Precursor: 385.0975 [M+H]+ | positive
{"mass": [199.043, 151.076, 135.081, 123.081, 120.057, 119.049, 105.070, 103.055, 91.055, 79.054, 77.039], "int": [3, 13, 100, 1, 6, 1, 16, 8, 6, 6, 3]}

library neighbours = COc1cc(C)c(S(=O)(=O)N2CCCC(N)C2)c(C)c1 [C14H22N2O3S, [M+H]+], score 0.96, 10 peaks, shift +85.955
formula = C18H16N4O4S
diagnostic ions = 77.039 = phenyl
groups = methoxy, nitrile, sulfonamide, benzene ring
smiles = COc1cc(C)c(S(=O)(=O)Nc2nnc(-c3cccc(C#N)c3)o2)cc1C
instrument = Bruker timsTOF Pro 2
collision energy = 40 eV
ccs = 198.2
